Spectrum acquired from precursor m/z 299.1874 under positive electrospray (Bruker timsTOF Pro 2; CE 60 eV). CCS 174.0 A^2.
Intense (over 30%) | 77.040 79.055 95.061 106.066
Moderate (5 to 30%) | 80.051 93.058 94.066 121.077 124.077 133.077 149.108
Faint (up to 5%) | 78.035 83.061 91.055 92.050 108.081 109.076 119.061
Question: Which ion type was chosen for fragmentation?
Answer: [M+H]+
Question: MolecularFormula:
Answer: C17H22N4O
Question: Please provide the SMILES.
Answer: c1(C2CCCCN2C(=O)c2cc(CC)ccn2)cc(C)n[nH]1
Question: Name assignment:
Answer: 4-ethyl-2-[2-(3-methyl-1H-pyrazol-5-yl)piperidine-1-carbonyl]pyridine
